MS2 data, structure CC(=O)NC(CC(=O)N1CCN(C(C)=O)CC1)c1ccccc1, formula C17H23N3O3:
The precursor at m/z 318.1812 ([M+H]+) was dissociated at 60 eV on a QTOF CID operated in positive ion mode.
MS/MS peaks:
71.0611,29; 77.0393,223; 79.0548,170; 87.0923,59; 103.0547,990; 106.0657,1000; 113.0716,216; 131.0501,333
